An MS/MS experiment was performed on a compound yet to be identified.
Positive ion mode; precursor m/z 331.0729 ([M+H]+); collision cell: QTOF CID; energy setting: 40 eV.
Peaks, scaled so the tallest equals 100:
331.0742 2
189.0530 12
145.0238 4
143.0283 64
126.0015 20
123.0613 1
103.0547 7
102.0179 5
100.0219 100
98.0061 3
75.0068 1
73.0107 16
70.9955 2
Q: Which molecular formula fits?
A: C14H13F3N2O2S
Q: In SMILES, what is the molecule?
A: Cc1ncsc1C(=O)NC(C)c1ccc(OC(F)(F)F)cc1
